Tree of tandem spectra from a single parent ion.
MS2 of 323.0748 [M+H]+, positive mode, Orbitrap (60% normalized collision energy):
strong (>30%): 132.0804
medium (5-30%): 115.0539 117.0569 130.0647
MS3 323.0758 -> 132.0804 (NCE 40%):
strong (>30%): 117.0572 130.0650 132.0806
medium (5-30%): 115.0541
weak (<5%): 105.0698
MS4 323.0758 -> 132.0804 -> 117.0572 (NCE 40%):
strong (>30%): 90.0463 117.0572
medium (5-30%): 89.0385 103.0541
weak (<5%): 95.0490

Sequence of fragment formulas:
C16H14ClF2N2O+ -(C7H4ClF2NO)-> C9H10N+ -(CH3)-> C8H7N+
formula	C16H13ClF2N2O
smiles	O=C(NC1CCc2ncccc2C1)c1cc(F)c(Cl)cc1F
